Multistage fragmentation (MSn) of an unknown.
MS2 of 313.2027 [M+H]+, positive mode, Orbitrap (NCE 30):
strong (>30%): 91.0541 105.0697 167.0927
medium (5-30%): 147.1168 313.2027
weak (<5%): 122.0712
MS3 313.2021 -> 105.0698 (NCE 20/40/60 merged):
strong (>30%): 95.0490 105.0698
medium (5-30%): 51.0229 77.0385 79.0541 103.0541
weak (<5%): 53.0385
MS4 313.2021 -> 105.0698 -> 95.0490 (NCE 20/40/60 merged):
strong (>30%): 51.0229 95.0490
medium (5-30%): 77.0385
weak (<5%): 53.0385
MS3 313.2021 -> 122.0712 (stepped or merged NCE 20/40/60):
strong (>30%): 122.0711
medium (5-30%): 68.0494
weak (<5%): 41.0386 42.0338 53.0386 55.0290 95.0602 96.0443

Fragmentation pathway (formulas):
C18H25N4O+ -(C10H16N4O)-> C8H9+
C18H25N4O+ -(C12H17NO)-> C6H8N3+
- Predicted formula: C18H24N4O
- Which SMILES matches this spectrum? CC(C)CC(NC(=O)C1CCn2ncnc2C1)c1ccccc1
